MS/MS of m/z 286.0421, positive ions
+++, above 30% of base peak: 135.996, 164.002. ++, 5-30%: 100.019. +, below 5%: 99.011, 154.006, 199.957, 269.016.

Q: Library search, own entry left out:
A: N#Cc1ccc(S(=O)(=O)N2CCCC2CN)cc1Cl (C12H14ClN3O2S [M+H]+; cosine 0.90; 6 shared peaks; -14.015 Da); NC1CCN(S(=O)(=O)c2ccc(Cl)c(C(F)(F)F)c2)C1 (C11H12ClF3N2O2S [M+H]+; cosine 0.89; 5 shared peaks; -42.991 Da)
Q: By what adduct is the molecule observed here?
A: [M+H]+
Q: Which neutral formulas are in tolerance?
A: C7H5F2N9S (-3.0 ppm), C11H12ClN3O2S (+3.3 ppm), C14H8FN3OS (-8.4 ppm), C8H7F4N3O4 (-8.6 ppm); 45 CHNOPSFCl formulas within 10 ppm
Q: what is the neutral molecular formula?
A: C11H12ClN3O2S
Q: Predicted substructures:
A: primary amine; nitrile; sulfonamide; benzene ring; pyrrolidine; aryl chloride
Q: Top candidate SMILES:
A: N#Cc1ccc(S(=O)(=O)N2CCC(N)C2)cc1Cl
Q: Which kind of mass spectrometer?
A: Bruker timsTOF Pro 2
Q: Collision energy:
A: 40 eV
Q: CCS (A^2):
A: 171.5
